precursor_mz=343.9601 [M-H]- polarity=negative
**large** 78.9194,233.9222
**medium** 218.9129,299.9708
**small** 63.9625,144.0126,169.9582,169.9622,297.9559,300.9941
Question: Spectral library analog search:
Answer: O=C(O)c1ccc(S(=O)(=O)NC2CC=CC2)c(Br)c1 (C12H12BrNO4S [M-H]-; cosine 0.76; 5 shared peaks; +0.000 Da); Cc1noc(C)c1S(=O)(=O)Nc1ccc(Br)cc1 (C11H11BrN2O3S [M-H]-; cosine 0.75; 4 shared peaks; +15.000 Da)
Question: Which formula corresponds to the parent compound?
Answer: C12H12BrNO4S
Question: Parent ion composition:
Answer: C12H11BrNO4S-
Question: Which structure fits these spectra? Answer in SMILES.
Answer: C(=O)(O)c1ccc(Br)cc1S(=O)(=O)NC1C=CCC1
Question: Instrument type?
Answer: Bruker timsTOF Pro 2
Question: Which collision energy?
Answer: 40 eV
Question: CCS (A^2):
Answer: 249.4
